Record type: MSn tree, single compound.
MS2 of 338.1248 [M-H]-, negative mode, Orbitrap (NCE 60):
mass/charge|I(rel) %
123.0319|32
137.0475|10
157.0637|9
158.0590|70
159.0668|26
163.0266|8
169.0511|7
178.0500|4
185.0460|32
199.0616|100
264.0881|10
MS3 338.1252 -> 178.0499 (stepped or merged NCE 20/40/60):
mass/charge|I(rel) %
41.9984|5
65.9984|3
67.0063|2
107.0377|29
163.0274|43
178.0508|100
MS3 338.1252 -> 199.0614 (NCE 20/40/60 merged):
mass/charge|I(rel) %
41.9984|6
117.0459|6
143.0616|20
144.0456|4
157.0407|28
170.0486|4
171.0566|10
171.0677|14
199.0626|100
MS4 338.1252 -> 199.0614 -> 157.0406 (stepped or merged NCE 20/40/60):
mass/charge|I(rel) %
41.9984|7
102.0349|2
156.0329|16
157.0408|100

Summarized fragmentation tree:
C17H16N5O3- -(C8H8N4)-> C9H8NO3-
C17H16N5O3- -(C7H9NO2)-> C10H7N4O- -(CH2N2)-> C9H5N2O-
Question: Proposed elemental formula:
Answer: C17H17N5O3
Question: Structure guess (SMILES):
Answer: COc1cn(CC(=O)Nc2cccc(-c3ncn[nH]3)c2)c(C)cc1=O
